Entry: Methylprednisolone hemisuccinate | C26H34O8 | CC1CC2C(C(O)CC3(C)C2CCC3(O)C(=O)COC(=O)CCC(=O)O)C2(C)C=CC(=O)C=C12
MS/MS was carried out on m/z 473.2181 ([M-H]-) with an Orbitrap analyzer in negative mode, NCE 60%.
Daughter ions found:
> 30 %: 125.0603,294.1251,309.1483. 5–30 %: 107.0498,135.0809,159.0444,160.0522,186.0677,201.0912,281.1535,325.1797. ≤ 5 %: 123.0447,137.0604,171.0448,173.0965,174.0679,185.0961,187.1116,279.1386,291.1379.
